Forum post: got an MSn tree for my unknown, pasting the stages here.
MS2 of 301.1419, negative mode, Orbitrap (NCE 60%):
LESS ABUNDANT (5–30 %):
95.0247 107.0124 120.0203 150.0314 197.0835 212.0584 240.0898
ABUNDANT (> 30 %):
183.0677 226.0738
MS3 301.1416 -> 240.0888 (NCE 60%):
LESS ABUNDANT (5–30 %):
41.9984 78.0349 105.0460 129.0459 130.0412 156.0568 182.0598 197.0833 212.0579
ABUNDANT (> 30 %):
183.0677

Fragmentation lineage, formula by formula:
C14H17N6O2- -(C2H7NO)-> C12H10N5O-
{"adduct": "[M-H]-", "formula": "C14H18N6O2", "smiles": "CCn1nccc1CN(CCO)c1ncnc2onc(C)c12"}
